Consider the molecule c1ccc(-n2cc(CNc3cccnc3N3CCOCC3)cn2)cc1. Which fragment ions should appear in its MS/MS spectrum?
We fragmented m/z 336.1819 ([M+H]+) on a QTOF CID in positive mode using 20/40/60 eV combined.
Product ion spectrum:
m/z (Th)              relative abundance    ion
-----------------------------------------------------------------
77.0398               4.1                   C6H5+
103.0553              2.4
104.0508              3.0                   C7H6N+
117.0583              3.5                   C8H7N+
128.0508              7.9                   C9H6N+
130.0662              8.3                   C9H8N+
142.0534              2.9                   C9H6N2+
156.0692              2.4                   C10H8N2+
157.0774              100.0                 C10H9N2+
336.1831              3.6                   C19H22N5O+
